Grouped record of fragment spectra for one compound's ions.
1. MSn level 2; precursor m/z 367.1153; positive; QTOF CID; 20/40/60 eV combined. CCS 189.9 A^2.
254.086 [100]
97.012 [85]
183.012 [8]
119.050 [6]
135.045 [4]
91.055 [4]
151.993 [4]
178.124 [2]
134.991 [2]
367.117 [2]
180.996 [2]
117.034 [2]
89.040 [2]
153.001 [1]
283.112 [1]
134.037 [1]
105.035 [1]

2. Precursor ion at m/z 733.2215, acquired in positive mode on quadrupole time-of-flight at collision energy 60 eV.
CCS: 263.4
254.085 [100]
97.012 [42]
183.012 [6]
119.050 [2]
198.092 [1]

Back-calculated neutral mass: 366.1080 from 367.1153 as [M+H]+, 366.1071 from 733.2215 as [2M+H]+.
Formula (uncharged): C17H22N2O3S2
Assigned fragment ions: from the [M+H]+ precursor, 254.086 C12H16NO3S+; 183.012 C8H7O3S+; 119.050 C8H7O+; 97.012 C5H5S+; 91.055 C7H7+
Title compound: 3-(diethylsulfamoyl)-4-methyl-N-[(thiophen-2-yl)methyl]benzamide
Putative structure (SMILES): CCN(CC)S(=O)(=O)c1cc(C(=O)NCc2cccs2)ccc1C
